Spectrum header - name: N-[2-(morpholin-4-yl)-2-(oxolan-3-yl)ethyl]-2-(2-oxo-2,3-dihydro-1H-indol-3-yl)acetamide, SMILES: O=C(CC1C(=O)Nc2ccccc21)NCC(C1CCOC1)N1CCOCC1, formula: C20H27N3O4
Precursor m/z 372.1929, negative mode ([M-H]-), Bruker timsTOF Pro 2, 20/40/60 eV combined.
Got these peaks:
116.048:8 128.050:25[C9H6N-] 143.039:6[C9H5NO-] 144.044:40[C9H6NO-] 146.062:31[C9H8NO-] 326.176:4[C20H24NO3-] 372.193:100[C20H26N3O4-]
